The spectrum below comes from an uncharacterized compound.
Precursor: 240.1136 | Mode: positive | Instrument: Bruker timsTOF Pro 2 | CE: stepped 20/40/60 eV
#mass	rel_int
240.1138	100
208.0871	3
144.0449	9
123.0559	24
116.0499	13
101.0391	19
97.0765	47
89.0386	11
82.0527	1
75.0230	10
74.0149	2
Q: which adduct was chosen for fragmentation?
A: [M+H]+
Q: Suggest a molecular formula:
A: C14H13N3O
Q: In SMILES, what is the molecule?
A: C#Cc1cccc(NC(=O)c2cc(C)nn2C)c1
